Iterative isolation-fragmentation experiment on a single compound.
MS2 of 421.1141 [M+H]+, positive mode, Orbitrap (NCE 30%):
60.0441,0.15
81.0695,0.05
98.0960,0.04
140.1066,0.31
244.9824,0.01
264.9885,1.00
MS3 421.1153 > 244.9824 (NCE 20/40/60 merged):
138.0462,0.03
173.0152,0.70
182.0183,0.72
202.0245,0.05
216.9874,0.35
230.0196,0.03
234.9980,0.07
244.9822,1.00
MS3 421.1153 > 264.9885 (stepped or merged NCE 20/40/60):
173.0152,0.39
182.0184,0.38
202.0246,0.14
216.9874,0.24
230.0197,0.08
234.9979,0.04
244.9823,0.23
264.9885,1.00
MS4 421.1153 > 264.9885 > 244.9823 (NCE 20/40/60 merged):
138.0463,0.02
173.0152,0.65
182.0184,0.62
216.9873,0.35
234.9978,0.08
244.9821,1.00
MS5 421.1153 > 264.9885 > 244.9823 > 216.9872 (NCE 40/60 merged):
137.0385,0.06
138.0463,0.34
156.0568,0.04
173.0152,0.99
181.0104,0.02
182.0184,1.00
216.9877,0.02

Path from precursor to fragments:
C21H23ClFN2O2S+ -(C8H17FN2O)-> C13H6ClOS+
C21H23ClFN2O2S+ -(C8H16N2O)-> C13H7ClFOS+ -(FH)-> C13H6ClOS+ -(CO)-> C12H6ClS+
Determine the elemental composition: C21H22ClFN2O2S. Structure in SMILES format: CC(=O)NC1CCC(NC(=O)c2c(F)cccc2Sc2ccc(Cl)cc2)CC1.
